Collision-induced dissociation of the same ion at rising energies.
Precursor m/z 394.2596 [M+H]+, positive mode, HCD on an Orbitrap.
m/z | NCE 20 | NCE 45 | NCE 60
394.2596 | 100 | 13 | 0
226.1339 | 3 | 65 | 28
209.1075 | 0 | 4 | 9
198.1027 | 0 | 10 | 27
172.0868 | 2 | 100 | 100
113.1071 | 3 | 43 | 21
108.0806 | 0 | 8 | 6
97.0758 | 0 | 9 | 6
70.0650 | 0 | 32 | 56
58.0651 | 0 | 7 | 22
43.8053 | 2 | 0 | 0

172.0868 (C10H10N3+) becomes the base peak at high energy, while 394.2596 (C23H32N5O+) holds that role at low energy.
What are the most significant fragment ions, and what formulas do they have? 226.1339 C14H16N3+, 198.1027 C12H12N3+, 172.0868 C10H10N3+, 113.1071 C6H13N2+, 70.0650 C4H8N+, 58.0651 C3H8N+. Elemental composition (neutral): C23H31N5O. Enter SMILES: CN1CCN(CC#CCOC2CCN(c3nc4c(cc3C#N)CCC4)CC2)CC1.
